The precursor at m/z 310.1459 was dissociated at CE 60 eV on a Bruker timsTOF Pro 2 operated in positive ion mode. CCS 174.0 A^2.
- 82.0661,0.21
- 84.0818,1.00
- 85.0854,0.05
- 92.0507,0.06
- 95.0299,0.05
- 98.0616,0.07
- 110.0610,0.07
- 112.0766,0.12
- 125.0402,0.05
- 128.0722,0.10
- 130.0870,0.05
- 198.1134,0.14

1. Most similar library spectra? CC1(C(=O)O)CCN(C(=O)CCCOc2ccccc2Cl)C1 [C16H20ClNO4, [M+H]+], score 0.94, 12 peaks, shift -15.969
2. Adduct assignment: [M+H]+
3. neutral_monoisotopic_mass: 309.1376
4. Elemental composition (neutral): C16H20FNO4
5. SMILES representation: CC1(C(=O)O)CCN(C(=O)CCCOc2cccc(F)c2)C1
